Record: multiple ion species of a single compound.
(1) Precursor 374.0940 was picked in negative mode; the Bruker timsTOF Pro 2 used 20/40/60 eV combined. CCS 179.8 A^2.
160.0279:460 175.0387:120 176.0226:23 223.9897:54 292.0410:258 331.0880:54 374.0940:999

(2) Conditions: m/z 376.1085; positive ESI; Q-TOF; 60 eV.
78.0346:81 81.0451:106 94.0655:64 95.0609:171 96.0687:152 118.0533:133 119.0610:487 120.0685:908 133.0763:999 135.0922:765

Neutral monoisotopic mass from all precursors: 375.1013 from 374.0940 as [M-H]-; 375.1012 from 376.1085 as [M+H]+.
FORMULA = C16H17N5O4S
FRAGMENTS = from the [M-H]- precursor, 292.0410 C12H10N3O4S-
SMILES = Cn1ccnc1C(NS(=O)(=O)c1ccc2[nH]c(=O)[nH]c(=O)c2c1)C1CC1
